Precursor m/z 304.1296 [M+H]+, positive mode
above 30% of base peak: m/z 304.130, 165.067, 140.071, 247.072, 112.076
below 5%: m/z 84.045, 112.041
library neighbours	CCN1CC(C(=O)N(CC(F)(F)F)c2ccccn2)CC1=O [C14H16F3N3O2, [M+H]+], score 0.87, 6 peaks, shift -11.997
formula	C15H17N3O4
fragments	247.072 C12H11N2O4+; 165.067 C8H9N2O2+; 140.071 C7H10NO2+; 112.076 C6H10NO+; 84.045 C4H6NO+
rdbe	9
groups	amide, lactam, benzene ring
smiles	c1cc(NC(=O)C2CC(=O)N(CC)C2)cc2oc(=O)n(C)c12
name	1-ethyl-N-(3-methyl-2-oxo-2,3-dihydro-1,3-benzoxazol-6-yl)-5-oxopyrrolidine-3-carboxamide
instrument	Bruker timsTOF Pro 2
collision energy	20 eV
ccs	179.4
